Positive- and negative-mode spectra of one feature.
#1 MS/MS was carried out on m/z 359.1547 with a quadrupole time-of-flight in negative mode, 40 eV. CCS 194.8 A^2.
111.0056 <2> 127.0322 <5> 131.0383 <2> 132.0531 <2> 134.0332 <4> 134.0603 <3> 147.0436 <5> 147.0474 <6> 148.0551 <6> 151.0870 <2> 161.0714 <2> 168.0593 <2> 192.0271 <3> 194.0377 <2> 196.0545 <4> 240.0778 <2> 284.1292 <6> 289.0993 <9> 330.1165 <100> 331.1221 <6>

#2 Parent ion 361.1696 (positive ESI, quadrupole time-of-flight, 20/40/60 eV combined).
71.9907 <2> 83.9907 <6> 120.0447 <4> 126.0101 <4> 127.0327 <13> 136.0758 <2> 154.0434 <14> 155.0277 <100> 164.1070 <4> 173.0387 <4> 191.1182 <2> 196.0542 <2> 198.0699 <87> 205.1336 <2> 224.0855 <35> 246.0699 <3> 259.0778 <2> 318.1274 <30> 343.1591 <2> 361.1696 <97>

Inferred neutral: 360.1620 from 359.1547 as [M-H]-, 360.1623 from 361.1696 as [M+H]+
1. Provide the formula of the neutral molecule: C18H24N4O2S
2. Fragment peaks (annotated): from the [M-H]- precursor, 330.1165 C16H18N4O2S-, 196.0545 C8H10N3OS-, 127.0322 C5H7N2S-
3. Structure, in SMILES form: CCNc1nc(C(=O)N2CCN(c3ccccc3OCC)CC2)cs1
4. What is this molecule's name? 4-[4-(2-ethoxyphenyl)piperazine-1-carbonyl]-N-ethyl-1,3-thiazol-2-amine
